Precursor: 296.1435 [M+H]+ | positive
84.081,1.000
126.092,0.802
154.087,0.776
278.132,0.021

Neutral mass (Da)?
295.1354
Formulas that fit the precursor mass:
C14H21N3O2S (+2.6 ppm), C19H18FNO (-3.5 ppm), C16H22ClNO2 (+7.9 ppm), C11H25N3O2S2 (-8.8 ppm); 22 CHNOPSFCl formulas within 10 ppm
Which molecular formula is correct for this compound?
C14H21N3O2S
Assigned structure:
CCc1cnc(CNC(=O)C2CCCCN2C(C)=O)s1
Q: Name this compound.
1-acetyl-N-[(5-ethyl-1,3-thiazol-2-yl)methyl]piperidine-2-carboxamide
Instrument:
Bruker timsTOF Pro 2
CE:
stepped 20/40/60 eV
CCS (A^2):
165.3
